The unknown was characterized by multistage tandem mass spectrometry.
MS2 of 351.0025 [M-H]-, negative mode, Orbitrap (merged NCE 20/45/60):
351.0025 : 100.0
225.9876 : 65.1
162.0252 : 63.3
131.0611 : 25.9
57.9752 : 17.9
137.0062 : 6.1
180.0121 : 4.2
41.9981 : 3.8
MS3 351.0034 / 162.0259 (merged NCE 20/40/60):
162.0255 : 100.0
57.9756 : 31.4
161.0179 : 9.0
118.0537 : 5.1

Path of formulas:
C15H12ClN2O2S2-, minus C7H6ClO2S gives C8H6N2S-
{"formula": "C15H13ClN2O2S2", "smiles": "Cc1ccc2c(c1)NC(SCc1ccccc1Cl)=NS2(=O)=O"}
